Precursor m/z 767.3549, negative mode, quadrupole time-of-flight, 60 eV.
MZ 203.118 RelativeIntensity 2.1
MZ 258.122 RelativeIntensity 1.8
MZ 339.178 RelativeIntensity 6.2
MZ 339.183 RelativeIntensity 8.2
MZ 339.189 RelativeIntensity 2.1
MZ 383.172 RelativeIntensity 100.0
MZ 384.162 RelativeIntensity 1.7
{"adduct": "[2M-H]-", "formula": "C20H24N4O4", "fragments": "339.183 C19H23N4O2-", "groups": "carboxylic acid, amide, benzene ring, piperidine, pyrazole", "smiles": "CC(C)n1ccc(C(=O)Nc2ccc(C(=O)N3CCC(C(=O)O)CC3)cc2)n1"}
